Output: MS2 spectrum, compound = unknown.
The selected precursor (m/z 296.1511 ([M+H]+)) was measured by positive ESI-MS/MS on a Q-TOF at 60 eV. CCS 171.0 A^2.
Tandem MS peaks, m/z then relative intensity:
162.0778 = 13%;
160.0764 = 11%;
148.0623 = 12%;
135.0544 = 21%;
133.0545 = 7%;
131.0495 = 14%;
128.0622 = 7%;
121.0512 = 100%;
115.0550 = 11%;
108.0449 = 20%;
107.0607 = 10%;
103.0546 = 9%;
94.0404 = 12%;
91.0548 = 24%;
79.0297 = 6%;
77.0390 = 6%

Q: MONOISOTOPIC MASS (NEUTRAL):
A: 295.1433
Q: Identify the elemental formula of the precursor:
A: C16H18N5O+
Q: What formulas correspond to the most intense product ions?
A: 162.0778 C7H8N5+; 160.0764 C10H10NO+; 148.0623 C6H6N5+; 131.0495 C9H7O+; 121.0512 C5H5N4+; 115.0550 C9H7+; 103.0546 C8H7+; 91.0548 C7H7+
Q: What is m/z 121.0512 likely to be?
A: C5H5N4+
Q: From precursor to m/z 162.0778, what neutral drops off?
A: C9H10O
Q: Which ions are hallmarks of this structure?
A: 91.0548 = benzyl/tropylium, 77.0390 = phenyl
Q: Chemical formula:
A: C16H17N5O
Q: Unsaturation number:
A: 11
Q: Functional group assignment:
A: methoxy, aniline nitrogen, benzene ring, pyrrolidine
Q: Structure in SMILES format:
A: COc1ccccc1C1CCCN1c1ccc2nncn2n1
